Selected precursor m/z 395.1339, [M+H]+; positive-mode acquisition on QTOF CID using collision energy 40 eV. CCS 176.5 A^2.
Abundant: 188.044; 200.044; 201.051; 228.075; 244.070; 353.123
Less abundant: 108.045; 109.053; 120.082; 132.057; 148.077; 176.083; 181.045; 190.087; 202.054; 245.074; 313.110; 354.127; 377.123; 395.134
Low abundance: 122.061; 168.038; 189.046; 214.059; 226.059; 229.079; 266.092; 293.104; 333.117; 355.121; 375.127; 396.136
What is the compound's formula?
C18H17F3N4O3
Main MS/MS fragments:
353.123 C16H16F3N4O2+; 244.070 C10H9F3N3O+; 200.044 C8H5F3N3+
Molecular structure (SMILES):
c1(C(F)(F)F)nn(CC(O)COc2ccc(NC(C)=O)cc2)c2ccncc12
